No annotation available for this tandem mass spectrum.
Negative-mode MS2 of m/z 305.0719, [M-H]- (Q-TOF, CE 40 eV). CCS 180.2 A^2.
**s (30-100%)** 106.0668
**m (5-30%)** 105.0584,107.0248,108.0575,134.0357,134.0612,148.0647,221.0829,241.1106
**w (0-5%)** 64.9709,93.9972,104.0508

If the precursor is [M-H]-, then M = 305.0719 + 1.0073 = 306.0792 Da.
Candidate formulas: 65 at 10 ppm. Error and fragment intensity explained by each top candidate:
C13H14N4O3S +1.7 ppm, 100%
C10H15FN4O4S -2.1 ppm, 100%
C8H9F3N8O2 -2.9 ppm, 95%
C11H19N2O4PS -3.7 ppm, 100%
Parsimony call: C13H14N4O3S (+1.7 ppm, RDBE 9) beats C10H15FN4O4S, which covers the fragments equally but needs more heteroatom kinds.
Annotated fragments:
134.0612 C8H8NO-, loss of C5H5N3O2S
134.0357 C6H4N3O-, loss of C7H9NO2S
108.0575 C5H6N3-, loss of C8H7NO3S
106.0668 C7H8N-, loss of C6H5N3O3S
105.0584 C7H7N-, loss of C6H6N3O3S
104.0508 C7H6N-, loss of C6H7N3O3S
93.9972 CH4NO2S-, loss of C12H9N3O
64.9709 HO2S-, loss of C13H12N4O
Pieces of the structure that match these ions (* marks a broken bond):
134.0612 *CNC(=O)c1ccc(*)cc1
134.0357 *C(=O)NCc1ncccn1
108.0575 *NCc1ncccn1
93.9972 *S(=O)(=O)NC
All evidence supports C13H14N4O3S with the connectivity CNS(=O)(=O)c1ccc(C(=O)NCc2ncccn2)cc1.
